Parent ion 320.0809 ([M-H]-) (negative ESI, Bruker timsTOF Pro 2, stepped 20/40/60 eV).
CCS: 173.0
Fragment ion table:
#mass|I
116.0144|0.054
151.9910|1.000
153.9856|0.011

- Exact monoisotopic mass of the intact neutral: 321.0880
- Based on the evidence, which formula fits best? C15H16ClN3O3
- Moieties: amide; lactam; nitrile; benzene ring; aryl chloride
- Inferred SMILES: N#Cc1ccc(OCC(=O)NC2CCCCNC2=O)c(Cl)c1
